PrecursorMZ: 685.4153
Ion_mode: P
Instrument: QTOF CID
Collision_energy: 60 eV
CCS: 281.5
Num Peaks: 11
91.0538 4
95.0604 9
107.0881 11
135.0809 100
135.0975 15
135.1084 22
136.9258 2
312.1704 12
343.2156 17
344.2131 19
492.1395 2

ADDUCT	[2M+H]+
FORMULA	C19H26N4O2
FRAGMENTS	312.1704 C18H22N3O2+, 135.0809 C9H11O+, 95.0604 C5H7N2+, 91.0538 C7H7+
SMILES	CCOc1ccccc1CN(C)C(=O)C1CNCC1c1cnn(C)c1
